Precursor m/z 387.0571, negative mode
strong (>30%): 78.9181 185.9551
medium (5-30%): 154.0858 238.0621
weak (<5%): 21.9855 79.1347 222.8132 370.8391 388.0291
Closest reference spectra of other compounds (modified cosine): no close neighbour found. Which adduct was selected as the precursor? [M+HCOO]-. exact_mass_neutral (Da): 342.0579. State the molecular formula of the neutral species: C14H19BrN2O3. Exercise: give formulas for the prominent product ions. 185.9551 C6H5BrNO-; 154.0858 C8H12NO2-; 78.9181 Br-. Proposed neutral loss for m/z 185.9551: C9H15NO4. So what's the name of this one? 5-bromo-1-methyl-2-oxo-N-[(1s,4s)-4-(hydroxymethyl)cyclohexyl]-1,2-dihydropyridine-4-carboxamide. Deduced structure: C1(CO)CCC(NC(=O)c2cc(=O)n(C)cc2Br)CC1. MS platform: Bruker timsTOF Pro 2. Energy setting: 40 eV. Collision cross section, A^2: 239.3.
